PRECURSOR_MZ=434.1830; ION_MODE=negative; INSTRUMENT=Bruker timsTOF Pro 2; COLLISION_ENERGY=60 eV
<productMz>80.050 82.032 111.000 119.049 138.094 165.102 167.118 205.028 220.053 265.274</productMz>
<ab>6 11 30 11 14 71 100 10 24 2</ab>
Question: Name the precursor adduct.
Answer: [M+HCOO]-
Question: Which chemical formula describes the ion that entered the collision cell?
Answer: C22H29ClN3O4-
Question: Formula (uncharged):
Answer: C21H28ClN3O2
Question: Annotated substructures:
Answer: lactam; urea; benzene ring; piperidine; aryl chloride
Question: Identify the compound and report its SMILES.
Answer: CC1CC1C(NC(=O)N1CCCCC1C1CNC(=O)C1)c1ccc(Cl)cc1
